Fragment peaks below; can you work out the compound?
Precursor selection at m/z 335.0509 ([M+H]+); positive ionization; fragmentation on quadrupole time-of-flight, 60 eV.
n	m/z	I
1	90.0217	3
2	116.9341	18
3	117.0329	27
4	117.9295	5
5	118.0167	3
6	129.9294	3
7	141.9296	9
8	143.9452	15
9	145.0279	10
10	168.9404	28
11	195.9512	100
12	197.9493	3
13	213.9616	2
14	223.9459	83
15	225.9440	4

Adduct [M+H]+ -> M = 335.0509 - 1.0073 = 334.0436 Da
Allowing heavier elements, C14H15BrN4O fits at +2.1 ppm (RDBE 9).
Explaining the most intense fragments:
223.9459 C7H3BrN3O+, loss of C7H13N
195.9512 C6H3BrN3+, loss of C8H13NO
145.0279 C7H3N3O+, loss of C7H13BrN
Suggested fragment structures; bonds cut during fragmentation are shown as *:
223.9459 *C(=O)c1cnn2cc(Br)cnc12
195.9512 *c1cnn2cc(Br)cnc12
145.0279 *C(=O)c1cnn2cc(*)cnc12
The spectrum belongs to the C14H15BrN4O compound O=C(NCC1CC=CCC1)c1cnn2cc(Br)cnc12.
